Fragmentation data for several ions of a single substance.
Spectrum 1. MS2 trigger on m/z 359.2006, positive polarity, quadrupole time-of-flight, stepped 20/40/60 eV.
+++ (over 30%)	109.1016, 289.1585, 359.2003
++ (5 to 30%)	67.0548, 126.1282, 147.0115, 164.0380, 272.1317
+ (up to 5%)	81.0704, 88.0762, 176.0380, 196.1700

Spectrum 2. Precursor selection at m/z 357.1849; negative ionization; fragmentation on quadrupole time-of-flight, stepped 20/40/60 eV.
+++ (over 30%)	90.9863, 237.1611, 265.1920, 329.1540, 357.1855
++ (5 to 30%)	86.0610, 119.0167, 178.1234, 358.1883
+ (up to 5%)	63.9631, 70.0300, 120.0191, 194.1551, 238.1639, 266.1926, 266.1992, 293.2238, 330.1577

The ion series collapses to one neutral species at 358.1933 from 359.2006 as [M+H]+, 358.1922 from 357.1849 as [M-H]-.
1. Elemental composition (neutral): C17H30N2O4S
2. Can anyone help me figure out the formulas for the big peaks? from the [M-H]- precursor, 329.1540 C15H25N2O4S-, 265.1920 C15H25N2O2-, 237.1611 C13H21N2O2-, 119.0167 C4H7O2S-, 90.9863 C2H3O2S-
3. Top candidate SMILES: CCCC(=O)NCC1CCC(CNC(=O)C2CCCS2(=O)=O)CC1
